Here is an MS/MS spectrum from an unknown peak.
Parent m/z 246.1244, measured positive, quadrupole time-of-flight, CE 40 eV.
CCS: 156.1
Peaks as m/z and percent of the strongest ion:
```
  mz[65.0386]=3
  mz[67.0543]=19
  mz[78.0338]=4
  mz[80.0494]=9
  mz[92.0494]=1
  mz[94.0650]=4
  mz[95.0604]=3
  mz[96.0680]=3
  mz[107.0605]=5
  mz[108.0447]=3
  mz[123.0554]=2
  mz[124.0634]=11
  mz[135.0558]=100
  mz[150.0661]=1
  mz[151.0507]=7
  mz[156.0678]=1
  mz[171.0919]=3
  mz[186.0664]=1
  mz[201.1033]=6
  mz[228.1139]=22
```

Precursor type [M+H]+; M(neutral) = 246.1244 - 1.0073 = 245.1171 Da.
10 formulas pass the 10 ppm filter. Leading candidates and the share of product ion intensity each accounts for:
C5H17ClFN7O +1.7 ppm, 79%
C13H15N3O2 +2.8 ppm, 99%
C8H16ClN7 +6.3 ppm, 79%
Since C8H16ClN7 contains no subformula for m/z 228.1139, and C13H15N3O2 yields C13H14N3O+, the latter is preferred.
Taking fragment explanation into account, C13H15N3O2 ranks highest (+2.8 ppm; RDBE 8).
Can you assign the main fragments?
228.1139 C13H14N3O+, loss of water (H2O)
135.0558 C7H7N2O+, loss of C6H9NO
124.0634 C6H8N2O+, loss of C7H8NO
80.0494 C5H6N+, loss of C8H10N2O2
67.0543 C5H7+, loss of C8H9N3O2
Explained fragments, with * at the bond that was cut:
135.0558 *NC(=O)C1(C#N)CCCC1
124.0634 *Nc1cccn(C)c1=O
67.0543 *C1(*)CCCC1
Final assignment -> 1-cyano-N-(1-methyl-2-oxo-1,2-dihydropyridin-3-yl)cyclopentane-1-carboxamide, C13H15N3O2, Cn1cccc(NC(=O)C2(C#N)CCCC2)c1=O
